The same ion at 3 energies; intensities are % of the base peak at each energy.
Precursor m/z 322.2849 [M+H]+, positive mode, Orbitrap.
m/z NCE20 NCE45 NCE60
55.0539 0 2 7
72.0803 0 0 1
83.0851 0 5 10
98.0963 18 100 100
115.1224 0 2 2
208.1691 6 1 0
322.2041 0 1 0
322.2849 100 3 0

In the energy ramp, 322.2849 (C19H36N3O+) starts as the base peak and 98.0963 (C6H12N+) ends as it.
Q: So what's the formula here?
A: C19H35N3O
Q: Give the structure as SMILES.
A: CC1CN(C)CCN1CC1CCN(C(=O)CC2CCCC2)CC1
